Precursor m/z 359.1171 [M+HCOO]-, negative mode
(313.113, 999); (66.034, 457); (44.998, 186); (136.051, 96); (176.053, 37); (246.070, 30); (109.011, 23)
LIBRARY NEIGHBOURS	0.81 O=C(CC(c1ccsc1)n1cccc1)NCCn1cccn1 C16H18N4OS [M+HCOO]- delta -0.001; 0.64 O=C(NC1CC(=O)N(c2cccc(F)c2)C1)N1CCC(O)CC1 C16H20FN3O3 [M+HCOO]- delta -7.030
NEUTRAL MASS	314.1201
CANDIDATE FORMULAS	C9H23N4O4PS (+3.6 ppm), C16H18N4OS (-3.9 ppm), C17H24Cl2O (-4.9 ppm); 23 CHNOPSFCl formulas within 5 ppm
FORMULA	C16H18N4OS
FRAGMENTS	313.113 C16H17N4OS-; 246.070 C12H12N3OS-; 176.053 C10H10NS-; 136.051 C6H6N3O-; 66.034 C4H4N-
SMILES	Cc1n[nH]c(C)c1NC(=O)CC(c1ccsc1)n1cccc1
NAME	EiM08-39301
INSTRUMENT	Orbitrap ID-X
COLLISION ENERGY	stepped or merged NCE 15/20/60
